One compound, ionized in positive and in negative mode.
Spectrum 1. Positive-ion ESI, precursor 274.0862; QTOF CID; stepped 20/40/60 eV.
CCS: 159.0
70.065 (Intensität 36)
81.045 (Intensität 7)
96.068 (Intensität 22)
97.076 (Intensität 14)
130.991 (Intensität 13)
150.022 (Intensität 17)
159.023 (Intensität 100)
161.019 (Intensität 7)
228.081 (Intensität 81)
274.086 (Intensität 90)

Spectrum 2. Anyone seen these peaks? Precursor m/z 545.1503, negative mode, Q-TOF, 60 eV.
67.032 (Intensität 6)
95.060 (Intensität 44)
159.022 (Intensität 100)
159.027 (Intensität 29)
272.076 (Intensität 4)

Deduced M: 273.0789 from 274.0862 as [M+H]+; 273.0788 from 545.1503 as [2M-H]-.
{"formula": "C10H15N3O4S", "fragments": "from the [2M-H]- precursor, 159.022 C5H7N2O2S-; 95.060 C5H7N2-", "smiles": "CCn1cc(S(=O)(=O)N2CCCC2C(=O)O)cn1"}
